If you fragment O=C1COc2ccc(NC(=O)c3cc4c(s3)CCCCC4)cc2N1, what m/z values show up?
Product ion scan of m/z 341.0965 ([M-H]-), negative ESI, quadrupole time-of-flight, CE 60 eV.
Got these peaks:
# dominant [above 30% of base peak]
151.0586; 161.0361
# intermediate [5-30%]
105.0467; 133.0410; 147.0196; 159.0200; 189.0302
# minor [below 5%]
118.0296; 134.0247; 146.0248
CCS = 189.5
